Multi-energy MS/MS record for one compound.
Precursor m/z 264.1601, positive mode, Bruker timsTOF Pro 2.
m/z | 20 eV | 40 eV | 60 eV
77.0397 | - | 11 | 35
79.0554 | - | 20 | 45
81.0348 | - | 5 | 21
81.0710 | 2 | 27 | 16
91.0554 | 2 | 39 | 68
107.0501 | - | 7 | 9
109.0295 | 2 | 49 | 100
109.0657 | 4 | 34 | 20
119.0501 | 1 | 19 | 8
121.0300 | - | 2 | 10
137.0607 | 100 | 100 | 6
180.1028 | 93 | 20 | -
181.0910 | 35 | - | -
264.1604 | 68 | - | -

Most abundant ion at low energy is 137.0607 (C8H9O2+); at high energy it is 109.0295 (C6H5O2+).
- Name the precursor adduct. [M+H]+
- Give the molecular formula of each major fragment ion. 181.0910 C13H11N+, 180.1028 C10H14NO2+, 137.0607 C8H9O2+, 121.0300 C7H5O2+, 119.0501 C8H7O+, 109.0657 C7H9O+, 109.0295 C6H5O2+, 91.0554 C7H7+
- Molecular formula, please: C15H21NO3
- SMILES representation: CC(C)c1ccoc1C(=O)N1CCOCC2(CC2)C1
